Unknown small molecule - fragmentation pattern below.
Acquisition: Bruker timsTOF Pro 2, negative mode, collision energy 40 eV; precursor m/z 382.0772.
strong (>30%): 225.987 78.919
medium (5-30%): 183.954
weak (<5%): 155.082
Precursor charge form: [M-H]-
Molecular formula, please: C16H22BrN3O3
Structure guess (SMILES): c12ccc(Br)cc1OCCN(C(=O)NC(C(=O)NC)C(C)C)C2
